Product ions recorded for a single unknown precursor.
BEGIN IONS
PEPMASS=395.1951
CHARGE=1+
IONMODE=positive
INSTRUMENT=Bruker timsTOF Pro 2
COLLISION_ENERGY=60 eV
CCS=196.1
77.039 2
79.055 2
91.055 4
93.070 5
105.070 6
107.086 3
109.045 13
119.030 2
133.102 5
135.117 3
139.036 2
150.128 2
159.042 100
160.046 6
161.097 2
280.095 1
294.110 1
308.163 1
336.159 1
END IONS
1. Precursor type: [M+H]+
2. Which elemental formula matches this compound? C21H25F3N2O2
3. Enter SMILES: CC(=O)NC12CC3CC(C1)CC(C(=O)NCc1cccc(C(F)(F)F)c1)(C3)C2
